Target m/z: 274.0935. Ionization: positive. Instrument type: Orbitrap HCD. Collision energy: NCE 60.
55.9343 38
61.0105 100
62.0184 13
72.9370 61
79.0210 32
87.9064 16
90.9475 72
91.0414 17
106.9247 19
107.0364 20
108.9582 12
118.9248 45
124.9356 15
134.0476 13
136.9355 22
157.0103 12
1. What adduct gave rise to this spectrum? [M+H]+
2. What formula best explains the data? C12H11N5O3
3. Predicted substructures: imide; aniline nitrogen; benzene ring
4. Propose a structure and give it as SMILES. Nc1cccc2nnn(C3CCC(=O)NC3=O)c(=O)c12
